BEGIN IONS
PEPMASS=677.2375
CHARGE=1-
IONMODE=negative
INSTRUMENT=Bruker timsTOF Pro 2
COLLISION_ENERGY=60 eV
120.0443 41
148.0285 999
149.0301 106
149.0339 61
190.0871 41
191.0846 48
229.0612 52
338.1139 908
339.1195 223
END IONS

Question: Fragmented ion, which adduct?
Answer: [2M-H]-
Question: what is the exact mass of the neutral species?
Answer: 339.1219
Question: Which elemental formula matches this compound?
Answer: C18H17N3O4
Question: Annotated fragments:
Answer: 338.1139 C18H16N3O4-; 191.0846 C10H11N2O2-; 190.0871 C11H12NO2-; 120.0443 C7H6NO-
Question: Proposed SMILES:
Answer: COc1ccccc1N1CCC(Nc2ccc3oc(=O)[nH]c3c2)C1=O
